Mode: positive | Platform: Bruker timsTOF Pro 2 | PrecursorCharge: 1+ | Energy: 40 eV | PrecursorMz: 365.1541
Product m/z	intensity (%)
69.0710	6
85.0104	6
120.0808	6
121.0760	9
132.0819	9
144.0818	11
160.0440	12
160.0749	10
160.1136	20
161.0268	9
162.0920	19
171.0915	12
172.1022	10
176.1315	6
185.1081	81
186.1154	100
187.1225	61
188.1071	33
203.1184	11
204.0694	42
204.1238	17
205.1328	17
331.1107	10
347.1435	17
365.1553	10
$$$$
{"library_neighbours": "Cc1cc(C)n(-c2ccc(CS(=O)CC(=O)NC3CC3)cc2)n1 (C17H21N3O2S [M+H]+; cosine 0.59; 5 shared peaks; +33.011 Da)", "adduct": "[M+H]+", "candidate_formulas": "C13H27F3N2O2S2 (+0.6 ppm), C16H18F2N6O2 (+2.5 ppm), C18H24N2O4S (+3.1 ppm); 89 CHNOPSFCl formulas within 10 ppm", "formula": "C18H24N2O4S", "fragments": "347.1435 C18H23N2O3S+, 204.0694 C8H14NO3S+, 188.1071 C12H14NO+, 187.1225 C12H15N2+, 186.1154 C12H14N2+, 185.1081 C12H13N2+, 162.0920 C10H12NO+, 160.1136 C11H14N+", "smiles": "CC(=O)N1CCc2cc(C(=O)N3CCC(C)(C)S(=O)(=O)CC3)ccc21"}
